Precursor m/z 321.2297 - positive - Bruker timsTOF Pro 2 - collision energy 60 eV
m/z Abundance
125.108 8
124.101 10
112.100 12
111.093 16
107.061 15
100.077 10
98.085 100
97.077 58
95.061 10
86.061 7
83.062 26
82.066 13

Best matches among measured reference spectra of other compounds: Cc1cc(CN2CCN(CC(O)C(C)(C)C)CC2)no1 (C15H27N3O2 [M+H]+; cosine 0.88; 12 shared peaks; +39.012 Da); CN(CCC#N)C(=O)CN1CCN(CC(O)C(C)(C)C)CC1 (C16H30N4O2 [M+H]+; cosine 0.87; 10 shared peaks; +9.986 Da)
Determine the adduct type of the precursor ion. [M+H]+
Neutral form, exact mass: 320.2212
Which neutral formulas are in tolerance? C16H33ClN2O2 (-2.0 ppm), C17H28N4O2 (+3.7 ppm), C12H29ClN8 (+6.4 ppm); 12 CHNOPSFCl formulas within 10 ppm
What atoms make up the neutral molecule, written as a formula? C17H28N4O2
Please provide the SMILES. N(C(=O)CN1CCN(CC(O)C(C)(C)C)CC1)c1cccnc1
Compound: 2-[4-(2-hydroxy-3,3-dimethylbutyl)piperazin-1-yl]-N-(pyridin-3-yl)acetamide
